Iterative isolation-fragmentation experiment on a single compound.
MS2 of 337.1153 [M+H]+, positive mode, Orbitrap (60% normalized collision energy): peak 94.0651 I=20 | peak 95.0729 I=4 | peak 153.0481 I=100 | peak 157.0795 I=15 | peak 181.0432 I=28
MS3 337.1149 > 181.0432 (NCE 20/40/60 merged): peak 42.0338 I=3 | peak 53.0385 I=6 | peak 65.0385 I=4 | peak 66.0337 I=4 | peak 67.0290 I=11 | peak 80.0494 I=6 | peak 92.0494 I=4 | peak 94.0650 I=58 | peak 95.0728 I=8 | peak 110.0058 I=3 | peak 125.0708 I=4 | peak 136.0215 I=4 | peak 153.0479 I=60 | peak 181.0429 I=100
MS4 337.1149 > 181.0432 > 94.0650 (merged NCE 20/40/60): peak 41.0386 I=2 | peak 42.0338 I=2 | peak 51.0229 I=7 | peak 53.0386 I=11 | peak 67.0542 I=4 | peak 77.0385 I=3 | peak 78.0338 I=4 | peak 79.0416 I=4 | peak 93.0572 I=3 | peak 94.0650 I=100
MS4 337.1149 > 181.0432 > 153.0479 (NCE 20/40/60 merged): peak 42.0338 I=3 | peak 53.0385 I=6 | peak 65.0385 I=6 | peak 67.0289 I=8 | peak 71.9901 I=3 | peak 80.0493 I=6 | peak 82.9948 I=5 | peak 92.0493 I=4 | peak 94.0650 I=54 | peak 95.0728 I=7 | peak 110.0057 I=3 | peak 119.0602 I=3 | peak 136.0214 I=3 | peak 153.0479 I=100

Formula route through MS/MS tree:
C15H21N4OS2+ -(C7H12N2S)-> C8H9N2OS+ -(CO)-> C7H9N2S+
formula: C15H20N4OS2
name: N-(4-tert-butyl-1,3-thiazol-2-yl)-2-[(4,6-dimethyl-2-pyrimidinyl)sulfanyl]acetamide
smiles: C(=O)(CSc1nc(C)cc(C)n1)Nc1nc(C(C)(C)C)cs1
